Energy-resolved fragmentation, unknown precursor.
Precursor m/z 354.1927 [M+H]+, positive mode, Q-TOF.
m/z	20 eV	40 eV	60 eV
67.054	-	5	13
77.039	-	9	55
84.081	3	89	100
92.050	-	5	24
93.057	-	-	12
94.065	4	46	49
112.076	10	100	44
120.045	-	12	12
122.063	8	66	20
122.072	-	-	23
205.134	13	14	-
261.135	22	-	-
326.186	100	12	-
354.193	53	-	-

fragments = 261.135 C13H17N4O2+; 205.134 C12H17N2O+; 122.072 C6H8N3+; 120.045 C7H6NO+; 112.076 C6H10NO+; 94.065 C6H8N+; 93.057 C6H7N+; 92.050 C6H6N+
formula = C19H23N5O2
smiles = c1ccccc1NC(=O)C1CCCN(C(=O)C2CCc3[nH]nnc3C2)C1
